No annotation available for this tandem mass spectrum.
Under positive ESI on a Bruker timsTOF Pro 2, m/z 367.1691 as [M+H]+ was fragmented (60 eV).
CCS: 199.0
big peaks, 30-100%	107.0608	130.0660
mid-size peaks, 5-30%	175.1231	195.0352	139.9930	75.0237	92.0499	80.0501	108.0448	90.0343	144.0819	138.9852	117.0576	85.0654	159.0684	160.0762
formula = C18H26N2O4S
smiles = COC1(CC(=O)Nc2ccc(S(=O)(=O)NC3CCCC3)cc2)CCC1
name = N-[4-(cyclopentylsulfamoyl)phenyl]-2-(1-methoxycyclobutyl)acetamide
